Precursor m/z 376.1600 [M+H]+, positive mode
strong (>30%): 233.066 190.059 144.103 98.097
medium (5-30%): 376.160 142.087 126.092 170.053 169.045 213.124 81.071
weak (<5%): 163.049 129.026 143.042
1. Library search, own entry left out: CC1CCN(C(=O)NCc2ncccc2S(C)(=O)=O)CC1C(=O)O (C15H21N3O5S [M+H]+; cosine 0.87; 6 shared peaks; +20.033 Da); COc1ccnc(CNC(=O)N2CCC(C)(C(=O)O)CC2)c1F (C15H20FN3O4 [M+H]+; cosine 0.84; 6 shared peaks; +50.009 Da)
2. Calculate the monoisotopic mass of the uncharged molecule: 375.1518
3. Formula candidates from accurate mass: C10H24ClF2N9S (-1.3 ppm), C15H20F3N5O3 (+2.4 ppm), C19H31Cl2NS (-7.2 ppm), C15H25F4NO3S (+9.6 ppm); 83 CHNOPSFCl formulas within 10 ppm
4. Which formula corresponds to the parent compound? C15H20F3N5O3
5. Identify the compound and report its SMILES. CC1CC(C(=O)O)CN(C(=O)NCCNc2nccc(C(F)(F)F)n2)C1
6. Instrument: Bruker timsTOF Pro 2
7. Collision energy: stepped 20/40/60 eV
8. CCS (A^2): 183.8
